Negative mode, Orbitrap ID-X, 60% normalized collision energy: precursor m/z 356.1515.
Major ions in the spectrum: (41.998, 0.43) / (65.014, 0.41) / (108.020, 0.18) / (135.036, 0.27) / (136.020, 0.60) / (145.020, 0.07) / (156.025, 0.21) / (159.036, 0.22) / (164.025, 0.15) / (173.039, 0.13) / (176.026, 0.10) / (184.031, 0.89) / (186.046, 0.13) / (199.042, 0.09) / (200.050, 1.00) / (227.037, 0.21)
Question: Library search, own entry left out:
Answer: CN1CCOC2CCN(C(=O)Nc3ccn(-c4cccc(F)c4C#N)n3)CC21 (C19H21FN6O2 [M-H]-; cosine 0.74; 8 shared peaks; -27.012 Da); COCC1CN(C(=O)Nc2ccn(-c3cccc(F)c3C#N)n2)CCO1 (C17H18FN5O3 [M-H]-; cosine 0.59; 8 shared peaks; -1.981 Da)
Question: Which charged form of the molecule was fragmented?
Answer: [M-H]-
Question: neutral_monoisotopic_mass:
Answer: 357.1601
Question: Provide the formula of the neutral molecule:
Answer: C18H20FN5O2
Question: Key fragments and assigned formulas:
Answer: 184.031 C10H3FN3-, 159.036 C9H4FN2-, 108.020 C4H2N3O-, 65.014 C3HN2-, 41.998 CNO-
Question: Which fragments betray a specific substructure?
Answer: 41.998 = cyanate
Question: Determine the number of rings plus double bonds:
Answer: 11
Question: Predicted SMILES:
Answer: c1(C#N)c(F)cccc1-n1ccc(NC(=O)N2CCC(CCO)CC2)n1
Question: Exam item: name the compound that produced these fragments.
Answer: N-[1-(2-cyano-3-fluorophenyl)-1H-pyrazol-3-yl]-4-(2-hydroxyethyl)piperidine-1-carboxamide
